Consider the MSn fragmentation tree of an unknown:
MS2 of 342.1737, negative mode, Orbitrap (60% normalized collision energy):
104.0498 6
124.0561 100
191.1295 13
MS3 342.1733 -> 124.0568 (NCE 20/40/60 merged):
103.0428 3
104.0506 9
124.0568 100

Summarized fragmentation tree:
C18H21FN5O- -(C11H14N4O)-> C7H7FN-
Q: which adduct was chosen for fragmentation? [M-H]-. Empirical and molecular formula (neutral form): C18H22FN5O. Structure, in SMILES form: Cc1ccc(NC(=O)Nc2c(C)nc(N3CCCC3)nc2C)cc1F.
